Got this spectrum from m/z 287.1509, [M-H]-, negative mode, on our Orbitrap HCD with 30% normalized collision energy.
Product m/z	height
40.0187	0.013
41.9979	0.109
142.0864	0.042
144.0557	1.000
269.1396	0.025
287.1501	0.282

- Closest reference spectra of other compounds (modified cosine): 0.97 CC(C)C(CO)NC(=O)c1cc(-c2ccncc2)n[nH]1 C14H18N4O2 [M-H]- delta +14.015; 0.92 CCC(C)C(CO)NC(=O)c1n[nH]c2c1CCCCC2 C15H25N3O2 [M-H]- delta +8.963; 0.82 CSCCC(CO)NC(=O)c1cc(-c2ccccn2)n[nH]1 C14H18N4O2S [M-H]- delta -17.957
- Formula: C15H20N4O2
- Main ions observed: 144.0557 C8H6N3-, 142.0864 C7H12NO2-, 41.9979 CNO-
- What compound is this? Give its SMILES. CCC(C)C(CO)NC(=O)c1cc(-c2ccccn2)n[nH]1
